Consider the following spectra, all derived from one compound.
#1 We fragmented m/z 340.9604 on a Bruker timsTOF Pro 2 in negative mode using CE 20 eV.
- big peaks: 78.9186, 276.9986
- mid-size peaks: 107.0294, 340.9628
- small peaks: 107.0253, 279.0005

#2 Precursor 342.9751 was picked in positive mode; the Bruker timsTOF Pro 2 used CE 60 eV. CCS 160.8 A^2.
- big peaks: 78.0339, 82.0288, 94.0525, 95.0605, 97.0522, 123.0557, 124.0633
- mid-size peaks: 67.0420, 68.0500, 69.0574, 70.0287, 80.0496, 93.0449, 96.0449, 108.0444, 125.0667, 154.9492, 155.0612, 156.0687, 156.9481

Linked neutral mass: 341.9677 from 340.9604 as [M-H]-; 341.9678 from 342.9751 as [M+H]+
Which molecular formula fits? C12H11BrN2O3S. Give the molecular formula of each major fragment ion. from the [M-H]- precursor, 107.0253 C5H3N2O-; 78.9186 Br-. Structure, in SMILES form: c1(NS(=O)(=O)c2ccccc2Br)cc(OC)ccn1.
